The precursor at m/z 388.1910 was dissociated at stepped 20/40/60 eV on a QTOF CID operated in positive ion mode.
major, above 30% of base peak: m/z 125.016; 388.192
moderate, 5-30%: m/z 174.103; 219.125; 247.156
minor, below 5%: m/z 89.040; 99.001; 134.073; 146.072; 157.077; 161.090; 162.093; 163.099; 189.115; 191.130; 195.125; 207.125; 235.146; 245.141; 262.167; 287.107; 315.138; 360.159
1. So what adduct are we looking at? [M+H]+
2. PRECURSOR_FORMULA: C20H27ClN5O+
3. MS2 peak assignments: 174.103 C10H12N3+, 125.016 C7H6Cl+
4. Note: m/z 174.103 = C10H12N3+
5. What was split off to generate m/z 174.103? C10H15ClN2O
6. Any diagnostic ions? 125.016 = chlorobenzyl
7. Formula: C20H26ClN5O
8. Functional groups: amide; secondary amine; aniline nitrogen; benzene ring; pyrrolidine; pyrimidine; aryl chloride
9. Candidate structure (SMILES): Cc1nc(C(=O)N(C)C)nc(N2CCC(NCc3ccc(Cl)cc3)C2)c1C
10. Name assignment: 4-[(3R)-3-{[(4-chlorophenyl)methyl]amino}pyrrolidin-1-yl]-N,N,5,6-tetramethylpyrimidine-2-carboxamide
